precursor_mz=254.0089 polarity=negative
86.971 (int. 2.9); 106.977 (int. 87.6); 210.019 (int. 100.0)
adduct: [M-H]-
candidate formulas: C8H6ClN5O3 (+1.0 ppm), C11H7F2NO2S (-1.5 ppm), C13H5NO5 (-2.3 ppm), C8H5F4NO4 (+2.8 ppm), C8H14ClNO2S2 (+2.9 ppm); 10 CHNOPSFCl formulas within 5 ppm
formula: C11H7F2NO2S
rdbe: 8
smiles: O=C(O)c1sc(-c2ccccc2)nc1C(F)F
name: 4-(difluoromethyl)-2-phenyl-1,3-thiazole-5-carboxylic acid
instrument: Orbitrap ID-X
collision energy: 20% (normalized)
